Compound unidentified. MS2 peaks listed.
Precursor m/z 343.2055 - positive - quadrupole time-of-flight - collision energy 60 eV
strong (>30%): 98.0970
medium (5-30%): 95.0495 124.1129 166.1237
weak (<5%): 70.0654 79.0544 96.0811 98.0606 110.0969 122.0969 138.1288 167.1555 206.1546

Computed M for [M+H]+: 343.2055 - 1.0073 = 342.1982
10 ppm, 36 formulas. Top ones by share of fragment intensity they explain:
C15H24F2N6O +0.8 ppm, 100%
C17H30N2O3S +1.5 ppm, 100%
C14H26N6O4 -9.7 ppm, 100%
Fragments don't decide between C17H30N2O3S and C14H26N6O4 here. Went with C17H30N2O3S (+1.5 ppm, RDBE 4).
Fragment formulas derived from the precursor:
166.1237 C10H16NO+, loss of C7H15NO2S
124.1129 C8H14N+, loss of C9H17NO3S
98.0970 C6H12N+, loss of C11H19NO3S
95.0495 C6H7O+, loss of C11H24N2O2S
Each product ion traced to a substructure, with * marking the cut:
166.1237 *C1CCCN1C(=O)C1(*)CCCC1
124.1129 *CC(*)C1CCCN1CC
98.0970 *C1CCCN1CC
95.0495 *C(=O)C1(*)CCCC1
We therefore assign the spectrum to CCN1CCCC1C1CCCN1C(=O)C1(S(C)(=O)=O)CCCC1, a compound of formula C17H30N2O3S.
